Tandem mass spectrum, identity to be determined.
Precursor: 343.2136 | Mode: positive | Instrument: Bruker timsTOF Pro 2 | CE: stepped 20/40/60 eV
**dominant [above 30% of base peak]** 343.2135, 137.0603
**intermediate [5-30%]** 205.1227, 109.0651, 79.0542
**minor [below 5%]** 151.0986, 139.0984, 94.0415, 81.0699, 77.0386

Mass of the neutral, [M+H]+ basis: 343.2136 - 1.0073 = 342.2063 Da
Mass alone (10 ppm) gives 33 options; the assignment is C19H26N4O2, error +2.2 ppm, RDBE 9.
Explained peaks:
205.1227 C13H17O2+, loss of C6H10N4
137.0603 C8H9O2+, loss of C11H18N4
109.0651 C7H9O+, loss of C12H18N4O
79.0542 C6H7+, loss of C13H20N4O2
77.0386 C6H5+, loss of C13H22N4O2; phenyl
Explained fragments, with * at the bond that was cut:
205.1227 *Cc1ccc(OC)cc1OC1CCCC1
137.0603 *Cc1ccc(OC)cc1O*
109.0651 *c1ccc(OC)cc1*
Output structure COc1ccc(CNc2ccnc(N(C)C)n2)c(OC2CCCC2)c1, formula C19H26N4O2.
